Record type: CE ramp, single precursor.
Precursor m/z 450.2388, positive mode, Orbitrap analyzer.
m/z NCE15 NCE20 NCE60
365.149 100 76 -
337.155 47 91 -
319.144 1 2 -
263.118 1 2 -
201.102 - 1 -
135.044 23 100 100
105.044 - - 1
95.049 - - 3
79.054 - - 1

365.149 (C21H21N2O4+) is most intense at low collision energy but is overtaken by 135.044 (C8H7O2+) at high collision energy.
adduct	[M+H]+
fragments	365.149 C21H21N2O4+, 337.155 C20H21N2O3+, 135.044 C8H7O2+
formula	C26H31N3O4
name	N-[2-(2-METHOXYBENZOYL)-3-(PIPERIDINE-1-CARBONYL)-1,2,3,4-TETRAHYDROISOQUINOLIN-7-YL]PROPANAMIDE
smiles	CCC(=O)Nc1ccc2c(c1)CN(C(=O)c1ccccc1OC)C(C(=O)N1CCCCC1)C2
